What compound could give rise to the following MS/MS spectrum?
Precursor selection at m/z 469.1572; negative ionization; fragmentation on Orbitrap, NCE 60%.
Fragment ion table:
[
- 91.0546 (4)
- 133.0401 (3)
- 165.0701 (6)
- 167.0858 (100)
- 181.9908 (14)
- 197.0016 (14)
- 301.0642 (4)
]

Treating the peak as [M-H]- leaves a neutral of 469.1572 + 1.0073 = 470.1645 Da.
159 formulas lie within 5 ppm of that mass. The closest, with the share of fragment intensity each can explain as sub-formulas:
C19H25F2N6O4P +0.4 ppm, 100%
C22H31ClN2O5S +0.5 ppm, 100%
C21H31N2O6PS +0.9 ppm, 100%
C28H26N2O3S -4.1 ppm, 100%
Coverage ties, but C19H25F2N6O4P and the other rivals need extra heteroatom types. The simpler C28H26N2O3S is right (-4.1 ppm; RDBE 17).
Major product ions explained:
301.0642 C15H13N2O3S-, loss of C13H12
197.0016 C7H5N2O3S-, loss of C21H20
181.9908 C7H4NO3S-, loss of C21H21N
91.0546 C7H7-, loss of C21H18N2O3S
Assign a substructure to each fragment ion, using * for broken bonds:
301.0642 *C(=O)Nc1ccc(S(=O)(=O)NCCc2ccccc2)cc1
197.0016 *NS(=O)(=O)c1ccc(NC(*)=O)cc1
181.9908 *C(=O)Nc1ccc(S(*)(=O)=O)cc1
91.0546 *Cc1ccccc1
We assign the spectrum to 2,2-diphenyl-N-(4-{[(2-phenylethyl)amino]sulfonyl}phenyl)acetamide, formula C28H26N2O3S, SMILES O=C(Nc1ccc(S(=O)(=O)NCCc2ccccc2)cc1)C(c1ccccc1)c1ccccc1.
